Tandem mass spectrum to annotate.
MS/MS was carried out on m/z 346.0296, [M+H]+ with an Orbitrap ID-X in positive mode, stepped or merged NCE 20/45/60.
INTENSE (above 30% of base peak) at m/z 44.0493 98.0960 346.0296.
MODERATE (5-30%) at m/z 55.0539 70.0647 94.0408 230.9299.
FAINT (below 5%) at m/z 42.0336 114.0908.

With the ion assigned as [M+H]+, the free molecule has mass 346.0296 - 1.0073 = 345.0223.
Elemental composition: C13H16INO2, -0.7 ppm, RDBE 6.
Major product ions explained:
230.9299 C7H4IO+, loss of C6H13NO
114.0908 C6H12NO+, loss of C7H5IO
98.0960 C6H12N+, loss of C7H5IO2
94.0408 C6H6O+, loss of C7H11INO
70.0647 C4H8N+, loss of C9H9IO2
55.0539 C4H7+, loss of C9H10INO2
44.0493 C2H6N+, loss of C11H11IO2
Which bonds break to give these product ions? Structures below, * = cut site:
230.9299 *C(=O)c1ccccc1I
114.0908 *OC1CCN(C)CC1
98.0960 *C1CCN(C)CC1
Match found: C13H16INO2 / CN1CCC(OC(=O)c2ccccc2I)CC1
